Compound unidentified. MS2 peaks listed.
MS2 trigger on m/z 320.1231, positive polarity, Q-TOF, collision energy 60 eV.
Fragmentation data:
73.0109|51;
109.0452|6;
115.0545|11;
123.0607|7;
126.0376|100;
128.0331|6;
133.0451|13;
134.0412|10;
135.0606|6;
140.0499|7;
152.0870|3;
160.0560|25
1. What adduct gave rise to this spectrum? [M+H]+
2. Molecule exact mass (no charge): 319.1155
3. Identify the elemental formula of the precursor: C16H19FN3OS+
4. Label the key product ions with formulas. 160.0560 C10H7FN+; 140.0499 C10H6N+; 135.0606 C9H8F+; 134.0412 C8H5FN+; 133.0451 C9H6F+; 126.0376 C6H8NS+; 123.0607 C8H8F+; 115.0545 C9H7+
5. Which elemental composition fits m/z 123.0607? C8H8F+
6. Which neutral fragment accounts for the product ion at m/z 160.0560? C6H12N2OS
7. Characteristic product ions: 109.0452 = fluorobenzyl
8. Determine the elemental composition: C16H18FN3OS
9. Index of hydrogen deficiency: 9
10. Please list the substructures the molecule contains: urea; benzene ring; thiazole; aryl fluoride
11. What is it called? 7-fluoro-N-[1-(5-methyl-1,3-thiazol-2-yl)ethyl]-1,2,3,4-tetrahydroisoquinoline-2-carboxamide
12. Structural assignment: Cc1cnc(C(C)NC(=O)N2CCc3ccc(F)cc3C2)s1
